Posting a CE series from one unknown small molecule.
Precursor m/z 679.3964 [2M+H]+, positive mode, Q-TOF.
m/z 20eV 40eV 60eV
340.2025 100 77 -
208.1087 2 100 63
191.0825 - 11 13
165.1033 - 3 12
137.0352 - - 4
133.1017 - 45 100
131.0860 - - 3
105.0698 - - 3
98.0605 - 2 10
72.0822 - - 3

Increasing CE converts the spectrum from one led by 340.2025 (C20H26N3O2+) to one led by 133.1017 (C10H13+).
Q: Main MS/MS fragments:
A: 340.2025 C20H26N3O2+; 208.1087 C10H14N3O2+; 191.0825 C10H11N2O2+; 165.1033 C9H13N2O+; 133.1017 C10H13+; 98.0605 C5H8NO+
Q: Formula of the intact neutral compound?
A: C20H25N3O2
Q: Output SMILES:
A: c1(C(=O)N2CCCC2)cc(C(=O)NC(C)c2cccc(C)c2C)c[nH]1
